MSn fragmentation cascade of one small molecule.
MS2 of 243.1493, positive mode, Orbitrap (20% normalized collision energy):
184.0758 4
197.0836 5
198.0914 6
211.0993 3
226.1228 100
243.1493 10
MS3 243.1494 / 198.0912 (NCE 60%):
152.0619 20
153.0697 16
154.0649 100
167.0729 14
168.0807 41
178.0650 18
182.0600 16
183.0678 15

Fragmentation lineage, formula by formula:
C15H19N2O+, minus C2H7N gives C13H12NO+
Identify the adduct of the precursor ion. [M+H]+
Molecular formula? C15H18N2O
Chemical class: Organoheterocyclic compounds > Quinolines and derivatives > Quinolones and derivatives
Natural-product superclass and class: Alkaloids; Pseudoalkaloids; Terpenoid alkaloids
Elucidated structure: CC=C1C2C=C(C)CC1(N)c1ccc(=O)[nH]c1C2
Molecule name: Huperzine A
